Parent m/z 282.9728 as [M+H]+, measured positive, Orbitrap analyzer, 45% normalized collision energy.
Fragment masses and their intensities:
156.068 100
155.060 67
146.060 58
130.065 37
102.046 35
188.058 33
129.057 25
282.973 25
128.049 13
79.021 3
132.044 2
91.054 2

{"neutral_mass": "281.9654", "precursor_ion": "C10H8IN2+", "fragments": "156.068 C10H8N2+; 155.060 C10H7N2+", "neutral_losses": "I (an iodine radical) to 156.068; HI (hydrogen iodide) to 155.060", "formula": "C10H7IN2", "rdbe": "8", "class": "Pyrimidines and pyrimidine derivatives", "groups": "benzene ring, pyrimidine", "name": "4-iodo-6-phenylpyrimidine", "smiles": "Ic1cc(-c2ccccc2)ncn1"}
